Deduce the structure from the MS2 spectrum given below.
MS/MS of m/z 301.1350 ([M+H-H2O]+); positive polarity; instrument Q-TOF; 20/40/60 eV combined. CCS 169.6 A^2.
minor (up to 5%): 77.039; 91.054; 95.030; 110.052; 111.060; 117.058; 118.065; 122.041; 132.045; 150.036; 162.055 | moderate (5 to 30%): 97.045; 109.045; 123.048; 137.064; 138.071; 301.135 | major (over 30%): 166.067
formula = C17H19FN2O3
smiles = COc1ccc(NC(=O)c2ccc(N(C)C)cc2F)cc1CO
